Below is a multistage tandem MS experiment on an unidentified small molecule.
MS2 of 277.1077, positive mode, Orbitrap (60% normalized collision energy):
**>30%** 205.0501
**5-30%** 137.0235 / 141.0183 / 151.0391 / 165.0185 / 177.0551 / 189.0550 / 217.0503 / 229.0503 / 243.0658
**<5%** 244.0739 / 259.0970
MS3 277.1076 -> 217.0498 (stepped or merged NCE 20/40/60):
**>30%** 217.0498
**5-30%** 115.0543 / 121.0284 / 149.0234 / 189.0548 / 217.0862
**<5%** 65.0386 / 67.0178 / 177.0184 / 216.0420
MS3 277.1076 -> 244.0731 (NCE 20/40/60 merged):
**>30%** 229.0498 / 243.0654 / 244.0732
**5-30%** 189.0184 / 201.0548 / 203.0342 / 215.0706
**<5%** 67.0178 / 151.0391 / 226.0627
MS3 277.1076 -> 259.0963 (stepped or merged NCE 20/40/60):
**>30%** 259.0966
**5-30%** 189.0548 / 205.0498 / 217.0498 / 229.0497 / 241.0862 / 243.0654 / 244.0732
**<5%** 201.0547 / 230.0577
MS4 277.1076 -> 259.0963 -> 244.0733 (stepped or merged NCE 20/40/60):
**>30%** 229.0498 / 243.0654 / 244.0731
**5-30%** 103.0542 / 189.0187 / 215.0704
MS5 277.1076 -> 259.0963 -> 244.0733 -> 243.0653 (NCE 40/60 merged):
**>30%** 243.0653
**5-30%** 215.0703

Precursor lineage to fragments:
C15H17O5+ -(C3H8O)-> C12H9O4+
C15H17O5+ -(CH5O)-> C14H12O4+
C15H17O5+ -(H2O)-> C15H15O4+ -(CH3)-> C14H12O4+ -(H)-> C14H11O4+
Adduct: [M+H]+
Formula: C15H16O5
Class: 1-benzopyrans
Np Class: Polyketides / Chromanes / Chromones
Smiles: Cc1cc(=O)c2c(O)c3c(cc2o1)OC(C(C)(C)O)C3
Name: Visammiol
